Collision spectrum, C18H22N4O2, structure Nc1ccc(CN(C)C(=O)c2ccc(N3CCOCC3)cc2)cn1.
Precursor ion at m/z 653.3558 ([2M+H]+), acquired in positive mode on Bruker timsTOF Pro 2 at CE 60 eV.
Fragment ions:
107.061 46 C6H7N2+
109.076 2 C6H9N2+
190.087 76 C11H12NO2+
203.119 4 C12H15N2O+
221.129 11 C12H17N2O2+
309.171 3 C18H21N4O+
327.182 100 C18H23N4O2+
Ion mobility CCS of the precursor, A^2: 264.2
